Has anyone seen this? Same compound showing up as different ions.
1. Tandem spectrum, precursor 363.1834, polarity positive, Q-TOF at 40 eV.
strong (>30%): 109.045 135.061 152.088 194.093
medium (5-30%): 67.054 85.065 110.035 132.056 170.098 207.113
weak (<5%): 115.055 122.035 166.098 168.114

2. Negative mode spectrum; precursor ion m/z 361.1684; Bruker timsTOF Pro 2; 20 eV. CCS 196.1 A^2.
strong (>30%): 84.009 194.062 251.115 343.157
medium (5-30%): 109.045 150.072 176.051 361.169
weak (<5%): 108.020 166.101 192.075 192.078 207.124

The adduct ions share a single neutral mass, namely 362.1761 from 363.1834 as [M+H]+, 362.1757 from 361.1684 as [M-H]-.
Molecular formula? C18H23FN4O3. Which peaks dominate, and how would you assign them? from the [M-H]- precursor, 343.157 C18H20FN4O2-; 251.115 C11H15N4O3-; 194.062 C10H9FNO2-; 150.072 C9H9FN-; 84.009 C3H2NO2-. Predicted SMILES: O=C(NCC(O)Cc1cccc(F)c1)Nc1cnn(CC2CCCO2)c1.
